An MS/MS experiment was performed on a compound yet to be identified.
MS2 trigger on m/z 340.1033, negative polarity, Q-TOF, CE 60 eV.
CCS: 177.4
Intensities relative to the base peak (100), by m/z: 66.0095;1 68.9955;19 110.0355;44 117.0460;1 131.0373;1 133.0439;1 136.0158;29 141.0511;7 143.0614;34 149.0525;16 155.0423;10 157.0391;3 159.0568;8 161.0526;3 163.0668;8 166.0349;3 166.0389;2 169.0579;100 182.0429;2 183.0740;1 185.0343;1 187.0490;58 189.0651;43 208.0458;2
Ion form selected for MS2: [M-H]-
Deduce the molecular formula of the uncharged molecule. C14H14F3N5O2
Best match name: N-(6-hydroxypyridazin-3-yl)-2-[3-(trifluoromethyl)-4,5,6,7-tetrahydro-1H-indazol-1-yl]acetamide
Give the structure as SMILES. c12c(C(F)(F)F)nn(CC(=O)Nc3ccc(O)nn3)c1CCCC2
